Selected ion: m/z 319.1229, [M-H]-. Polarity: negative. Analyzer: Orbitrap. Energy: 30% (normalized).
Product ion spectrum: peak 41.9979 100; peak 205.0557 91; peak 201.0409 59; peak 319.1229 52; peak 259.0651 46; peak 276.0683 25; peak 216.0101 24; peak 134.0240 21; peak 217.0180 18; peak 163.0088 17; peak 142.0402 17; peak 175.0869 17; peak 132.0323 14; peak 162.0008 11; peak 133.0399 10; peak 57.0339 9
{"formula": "C15H20N4O2S", "diagnostic_ions": "41.9979 = cyanate", "smiles": "CCCSc1n[nH]c(=O)nc1Nc1ccccc1OC(C)C", "name": "5-(2-isopropoxyanilino)-6-(propylsulfanyl)-1,2,4-triazin-3(2H)-one"}
